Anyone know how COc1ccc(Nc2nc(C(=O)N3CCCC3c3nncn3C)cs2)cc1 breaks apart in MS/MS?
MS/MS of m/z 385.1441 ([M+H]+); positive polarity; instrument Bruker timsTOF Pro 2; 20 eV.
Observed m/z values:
dominant:
233.039 [C11H9N2O2S+],302.097 [C15H16N3O2S+],385.145 [C18H21N6O2S+]
intermediate:
166.023,316.088
minor:
136.074,136.088 [C7H10N3+],222.123,251.053
CCS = 262.2
